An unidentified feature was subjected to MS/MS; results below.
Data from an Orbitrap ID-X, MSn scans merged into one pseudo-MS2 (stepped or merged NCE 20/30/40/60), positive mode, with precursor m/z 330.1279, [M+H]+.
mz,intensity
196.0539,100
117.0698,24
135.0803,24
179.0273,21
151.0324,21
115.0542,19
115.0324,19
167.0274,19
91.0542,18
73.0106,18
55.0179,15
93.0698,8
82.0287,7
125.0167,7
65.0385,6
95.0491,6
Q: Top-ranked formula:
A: C17H19N3O2S
Q: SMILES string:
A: Cc1cn2c(=O)cc(CNC(CO)c3ccccc3C)nc2s1
